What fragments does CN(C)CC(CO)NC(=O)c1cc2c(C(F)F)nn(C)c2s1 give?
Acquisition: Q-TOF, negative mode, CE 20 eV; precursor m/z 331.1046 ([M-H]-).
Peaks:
{143.083[100%] (C6H11N2O2-), 331.106[95%] (C13H17F2N4O2S-), 187.015[85%] (C7H5F2N2S-), 98.024[55%] (C4H4NO2-), 98.028[11%], 94.010[2%]}
Ion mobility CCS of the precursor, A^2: 180.3
